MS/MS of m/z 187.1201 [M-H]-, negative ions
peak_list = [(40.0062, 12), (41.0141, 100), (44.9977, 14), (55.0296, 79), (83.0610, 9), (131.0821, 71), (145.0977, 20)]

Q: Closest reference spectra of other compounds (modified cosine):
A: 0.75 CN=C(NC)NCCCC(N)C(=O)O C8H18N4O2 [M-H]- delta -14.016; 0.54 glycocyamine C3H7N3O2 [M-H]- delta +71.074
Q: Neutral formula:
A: C7H16N4O2
Q: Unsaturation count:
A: 2
Q: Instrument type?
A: Orbitrap ID-X
Q: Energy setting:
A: NCE 60
